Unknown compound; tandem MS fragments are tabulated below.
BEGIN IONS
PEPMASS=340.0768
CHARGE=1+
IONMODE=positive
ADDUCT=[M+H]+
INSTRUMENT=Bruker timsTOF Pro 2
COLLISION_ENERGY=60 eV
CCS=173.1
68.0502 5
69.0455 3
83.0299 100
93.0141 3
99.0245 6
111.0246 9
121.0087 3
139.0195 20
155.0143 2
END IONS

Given [M+H]+, one obtains M = 340.0768 - 1.0073 = 339.0695 Da.
With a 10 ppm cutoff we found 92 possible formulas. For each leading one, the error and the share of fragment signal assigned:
C12H8F3N7O2 +1.1 ppm, 100%
C14H14FN3O4S +1.8 ppm, 100%
C15H10FN7S -2.1 ppm, 100%
C9H9F4N7O3 -2.3 ppm, 100%
Both C14H14FN3O4S and C12H8F3N7O2 account for the product ions equally. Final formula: C14H14FN3O4S (+1.8 ppm, RDBE 9).
Identify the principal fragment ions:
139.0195 C7H4FO2+, loss of C7H11N3O2S
111.0246 C6H4FO+, loss of C8H11N3O3S
69.0455 C3H5N2+, loss of C11H10FNO4S
68.0502 C4H6N+, loss of C10H9FN2O4S
Matched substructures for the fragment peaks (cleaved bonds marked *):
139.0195 *c1cc(C(=O)O)ccc1F
69.0455 *n1cccn1
68.0502 *C1CCN(*)C1
The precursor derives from 4-fluoro-3-{[3-(1H-pyrazol-1-yl)pyrrolidin-1-yl]sulfonyl}benzoic acid (C14H14FN3O4S), SMILES O=C(O)c1ccc(F)c(S(=O)(=O)N2CCC(n3cccn3)C2)c1.
